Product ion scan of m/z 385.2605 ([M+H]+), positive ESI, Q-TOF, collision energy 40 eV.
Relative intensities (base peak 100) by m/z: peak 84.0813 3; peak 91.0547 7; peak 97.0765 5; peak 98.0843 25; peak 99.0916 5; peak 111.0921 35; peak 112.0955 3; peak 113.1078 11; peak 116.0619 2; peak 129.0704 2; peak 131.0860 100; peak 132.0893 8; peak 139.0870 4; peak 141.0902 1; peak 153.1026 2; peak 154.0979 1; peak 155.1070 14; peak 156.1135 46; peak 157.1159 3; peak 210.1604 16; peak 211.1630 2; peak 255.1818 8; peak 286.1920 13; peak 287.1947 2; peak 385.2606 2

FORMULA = C22H32N4O2
SMILES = O=C(CN1CCN(CC(=O)N2CCCC2)CC1)NC1CCCc2ccccc21
